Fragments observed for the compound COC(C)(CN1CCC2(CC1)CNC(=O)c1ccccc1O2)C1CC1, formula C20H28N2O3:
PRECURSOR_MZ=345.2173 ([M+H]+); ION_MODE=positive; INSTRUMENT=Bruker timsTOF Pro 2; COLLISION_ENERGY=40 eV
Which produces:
strong (>30%): 313.1917 [C19H25N2O2+]
medium (5-30%): 82.0654 [C5H8N+] 94.0652 [C6H8N+] 96.0810 [C6H10N+] 110.0967 [C7H12N+] 121.0288 [C7H5O2+] 122.0965 [C8H12N+] 135.1046 [C9H13N+] 136.1121 [C9H14N+] 176.1442 [C12H18N+] 193.1705 [C12H21N2+] 200.0711 [C12H10NO2+] 219.1498 [C13H19N2O+] 245.1289 [C14H17N2O2+] 272.1516 [C16H20N2O2+]
weak (<5%): 108.0811 [C7H10N+]
Ion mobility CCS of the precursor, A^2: 188.2
